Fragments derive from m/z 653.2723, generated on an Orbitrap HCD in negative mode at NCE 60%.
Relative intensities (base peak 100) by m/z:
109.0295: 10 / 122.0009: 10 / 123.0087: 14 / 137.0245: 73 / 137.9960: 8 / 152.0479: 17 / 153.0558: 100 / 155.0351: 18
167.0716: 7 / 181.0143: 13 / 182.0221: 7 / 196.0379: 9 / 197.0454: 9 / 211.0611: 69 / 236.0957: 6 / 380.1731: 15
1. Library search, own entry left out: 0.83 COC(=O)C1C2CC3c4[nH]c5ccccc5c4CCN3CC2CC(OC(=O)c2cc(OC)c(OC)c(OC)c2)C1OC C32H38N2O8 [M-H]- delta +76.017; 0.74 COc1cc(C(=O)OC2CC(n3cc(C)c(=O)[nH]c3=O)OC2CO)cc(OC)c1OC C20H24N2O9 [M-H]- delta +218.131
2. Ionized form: [M+HCOO]-
3. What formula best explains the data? C33H40N2O9
4. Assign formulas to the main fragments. 211.0611 C10H11O5-, 155.0351 C7H7O4-, 153.0558 C8H9O3-
5. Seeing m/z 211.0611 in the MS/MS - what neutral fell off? C24H30N2O6
6. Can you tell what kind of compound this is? Yohimbine alkaloids
7. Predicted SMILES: COC(=O)C1C2CC3c4[nH]c5cc(OC)ccc5c4CCN3CC2CC(OC(=O)c2cc(OC)c(OC)c(OC)c2)C1OC
8. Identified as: reserpine
9. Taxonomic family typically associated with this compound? Apocynaceae
